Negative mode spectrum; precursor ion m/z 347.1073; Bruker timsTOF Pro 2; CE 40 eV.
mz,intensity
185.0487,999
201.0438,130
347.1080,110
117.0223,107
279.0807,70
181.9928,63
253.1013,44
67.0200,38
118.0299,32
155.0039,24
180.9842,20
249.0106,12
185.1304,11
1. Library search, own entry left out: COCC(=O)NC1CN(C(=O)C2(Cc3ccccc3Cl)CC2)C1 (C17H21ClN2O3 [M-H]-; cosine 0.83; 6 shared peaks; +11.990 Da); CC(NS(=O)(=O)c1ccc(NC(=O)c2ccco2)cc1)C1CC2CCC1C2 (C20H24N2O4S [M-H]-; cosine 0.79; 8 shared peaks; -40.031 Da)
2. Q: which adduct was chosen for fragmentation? [M-H]-
3. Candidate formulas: C17H20N2O4S (+0.6 ppm), C14H24ClF3O2S (+2.3 ppm), C11H21N6O3PS (+3.5 ppm); 90 CHNOPSFCl formulas within 10 ppm
4. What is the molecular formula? C17H20N2O4S
5. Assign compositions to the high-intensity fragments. 279.0807 C13H15N2O3S-; 253.1013 C12H17N2O2S-; 185.0487 C11H7NO2-; 181.9928 C7H4NO3S-; 117.0223 C7H3NO-
6. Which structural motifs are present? amide; sulfonamide; benzene ring; piperidine; furan
7. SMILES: N(C(=O)c1ccco1)c1ccc(S(=O)(=O)N2CCC(C)CC2)cc1
